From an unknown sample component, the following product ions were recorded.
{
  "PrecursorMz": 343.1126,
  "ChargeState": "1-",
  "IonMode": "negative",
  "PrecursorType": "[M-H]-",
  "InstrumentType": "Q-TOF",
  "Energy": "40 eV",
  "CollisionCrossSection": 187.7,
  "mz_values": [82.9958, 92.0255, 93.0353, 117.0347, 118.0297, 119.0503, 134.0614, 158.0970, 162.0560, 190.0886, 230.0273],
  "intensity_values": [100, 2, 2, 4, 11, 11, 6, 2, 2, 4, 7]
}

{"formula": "C18H20N2O3S", "smiles": "CC(NC(=O)c1cccs1)c1ccc(OCC(=O)NC2CC2)cc1", "name": "N-(1-{4-[(cyclopropylcarbamoyl)methoxy]phenyl}ethyl)thiophene-2-carboxamide"}
